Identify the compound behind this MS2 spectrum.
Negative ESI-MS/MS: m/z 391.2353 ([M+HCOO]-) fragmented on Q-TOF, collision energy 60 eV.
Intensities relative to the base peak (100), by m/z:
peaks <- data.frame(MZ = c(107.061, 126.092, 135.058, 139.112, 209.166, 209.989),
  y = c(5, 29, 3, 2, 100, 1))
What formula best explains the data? C19H30N4O2
Structure, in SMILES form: Cc1n[nH]c(C)c1CC(=O)N1CCC(NC(=O)C2CCCCC2)CC1
Compound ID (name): N-{1-[2-(3,5-dimethyl-1H-pyrazol-4-yl)acetyl]piperidin-4-yl}cyclohexanecarboxamide
